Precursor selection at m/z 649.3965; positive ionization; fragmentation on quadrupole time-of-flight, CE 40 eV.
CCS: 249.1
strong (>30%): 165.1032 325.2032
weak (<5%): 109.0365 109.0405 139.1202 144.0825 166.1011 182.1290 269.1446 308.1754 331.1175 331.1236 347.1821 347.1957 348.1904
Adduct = [2M+H]+
Neutral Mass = 324.1950
Formula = C19H24N4O
Precursor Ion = C38H49N8O2+
Fragments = 325.2032 C19H25N4O+; 165.1032 C9H13N2O+; 109.0405 C5H5N2O+
Rdbe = 10
Smiles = c1(CCNC(=O)c2cnn(C(C)CC)c2C)c[nH]c2ccccc12
